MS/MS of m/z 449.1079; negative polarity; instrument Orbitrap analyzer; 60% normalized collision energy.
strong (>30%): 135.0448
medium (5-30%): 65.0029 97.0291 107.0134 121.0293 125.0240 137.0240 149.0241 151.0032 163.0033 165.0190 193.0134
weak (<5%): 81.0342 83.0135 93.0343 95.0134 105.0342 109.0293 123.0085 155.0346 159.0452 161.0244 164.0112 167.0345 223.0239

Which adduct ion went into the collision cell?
[M-H]-
Candidate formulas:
C26H24ClO3P (0.0 ppm), C19H23F4N2O2PS (-0.5 ppm), C21H22O11 (-2.3 ppm), C27H19N2O3P (+4.1 ppm); 166 CHNOPSFCl formulas within 5 ppm
Which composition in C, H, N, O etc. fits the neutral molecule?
C21H22O11
Identify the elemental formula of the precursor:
C21H21O11-
Assigned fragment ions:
193.0134 C9H5O5-; 135.0448 C8H7O2-; 125.0240 C6H5O3-
Anyone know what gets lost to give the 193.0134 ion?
C12H16O6
So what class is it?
Flavonoids / Flavonoid glycosides
Which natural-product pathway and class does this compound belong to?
Shikimates and Phenylpropanoids > Flavonoids
Which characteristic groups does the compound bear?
ketone; phenol; alcohol; benzene ring
Structure, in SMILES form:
O=C1CC(c2ccc(O)c(O)c2)Oc2cc(O)c(C3OC(CO)C(O)C(O)C3O)c(O)c21
Library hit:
2-(3,4-dihydroxyphenyl)-5,7-dihydroxy-6-[3,4,5-trihydroxy-6-(hydroxymethyl)oxan-2-yl]-2,3-dihydrochromen-4-one
Occurrence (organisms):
Aspalathus linearis
